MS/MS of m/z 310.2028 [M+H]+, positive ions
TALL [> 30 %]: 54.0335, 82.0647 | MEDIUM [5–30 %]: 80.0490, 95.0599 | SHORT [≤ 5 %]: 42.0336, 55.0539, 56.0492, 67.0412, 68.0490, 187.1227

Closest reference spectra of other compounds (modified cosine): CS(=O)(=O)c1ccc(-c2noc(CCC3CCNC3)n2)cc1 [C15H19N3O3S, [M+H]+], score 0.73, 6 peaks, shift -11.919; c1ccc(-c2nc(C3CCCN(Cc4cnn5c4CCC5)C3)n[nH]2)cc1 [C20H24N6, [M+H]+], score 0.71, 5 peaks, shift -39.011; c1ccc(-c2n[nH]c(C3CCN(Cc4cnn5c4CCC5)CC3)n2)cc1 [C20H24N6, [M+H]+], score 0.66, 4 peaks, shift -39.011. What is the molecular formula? C18H23N5. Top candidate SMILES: CC(C)c1nc2ccccc2n1C1CN(CCn2cccn2)C1. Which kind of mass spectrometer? Orbitrap ID-X. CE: NCE 60.
